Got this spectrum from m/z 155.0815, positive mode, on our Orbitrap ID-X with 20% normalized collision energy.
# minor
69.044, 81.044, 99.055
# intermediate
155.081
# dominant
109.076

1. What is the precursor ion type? [M+H]+
2. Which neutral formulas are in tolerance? C7H10N2O2 (0.0 ppm)
3. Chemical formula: C7H10N2O2
4. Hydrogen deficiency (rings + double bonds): 4
5. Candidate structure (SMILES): CCC(C(=O)O)n1cccn1
6. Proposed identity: 2-(1H-pyrazol-1-yl)butanoic acid
